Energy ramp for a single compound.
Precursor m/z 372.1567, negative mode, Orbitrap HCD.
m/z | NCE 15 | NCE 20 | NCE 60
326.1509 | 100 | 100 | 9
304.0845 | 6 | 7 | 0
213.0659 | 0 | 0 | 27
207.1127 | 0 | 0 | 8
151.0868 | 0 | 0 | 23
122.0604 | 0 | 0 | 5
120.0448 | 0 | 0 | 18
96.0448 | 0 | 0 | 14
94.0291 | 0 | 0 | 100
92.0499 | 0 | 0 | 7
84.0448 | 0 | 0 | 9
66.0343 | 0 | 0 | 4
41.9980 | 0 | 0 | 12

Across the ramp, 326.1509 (C18H20N3O3-) is the base peak at the low end and 94.0291 (C5H4NO-) at the high end.
adduct	[M+HCOO]-
fragments	326.1509 C18H20N3O3-, 213.0659 C12H9N2O2-, 151.0868 C8H11N2O-, 120.0448 C7H6NO-, 96.0448 C5H6NO-, 94.0291 C5H4NO-, 41.9980 CNO-
formula	C18H21N3O3
smiles	O=C(Nc1ccccc1)c1ccc(=O)n(CCN2CCOCC2)c1
name	1-[2-(MORPHOLIN-4-YL)ETHYL]-6-OXO-N-PHENYL-1,6-DIHYDROPYRIDINE-3-CARBOXAMIDE
